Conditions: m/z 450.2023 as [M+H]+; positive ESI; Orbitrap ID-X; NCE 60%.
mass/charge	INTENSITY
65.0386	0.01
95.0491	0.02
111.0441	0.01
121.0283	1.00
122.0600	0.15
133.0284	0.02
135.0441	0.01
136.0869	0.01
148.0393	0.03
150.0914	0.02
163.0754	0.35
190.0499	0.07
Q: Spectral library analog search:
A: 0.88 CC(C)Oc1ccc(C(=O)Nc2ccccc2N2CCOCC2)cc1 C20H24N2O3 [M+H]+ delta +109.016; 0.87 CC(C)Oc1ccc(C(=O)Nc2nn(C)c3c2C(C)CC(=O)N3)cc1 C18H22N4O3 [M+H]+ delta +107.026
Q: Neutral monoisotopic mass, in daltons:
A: 449.1951
Q: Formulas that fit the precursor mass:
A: C25H27N3O5 (-0.1 ppm), C17H37ClNO8P (+1.1 ppm), C17H32Cl2F3N5O (+3.2 ppm), C16H35NO11S (+4.3 ppm); 82 CHNOPSFCl formulas within 5 ppm
Q: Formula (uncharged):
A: C25H27N3O5
Q: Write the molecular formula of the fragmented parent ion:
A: C25H28N3O5+
Q: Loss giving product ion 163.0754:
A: C15H17N3O3
Q: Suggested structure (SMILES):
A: CCCOc1ccc(C(O)=C2C(=O)C(=O)N(CCCn3ccnc3)C2c2ccc(C)o2)cc1
